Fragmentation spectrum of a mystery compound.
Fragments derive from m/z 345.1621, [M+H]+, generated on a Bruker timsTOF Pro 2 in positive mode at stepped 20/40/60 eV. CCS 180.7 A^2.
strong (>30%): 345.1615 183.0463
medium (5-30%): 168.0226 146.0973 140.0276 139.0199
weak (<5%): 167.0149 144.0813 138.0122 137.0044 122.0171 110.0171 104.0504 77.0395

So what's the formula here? C19H21FN2O3. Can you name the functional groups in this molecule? amide, methoxy, aniline nitrogen, benzene ring, pyrrolidine, aryl fluoride. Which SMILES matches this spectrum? COc1ccc(F)c(C(=O)NC2CCN(c3ccccc3)C2)c1OC.
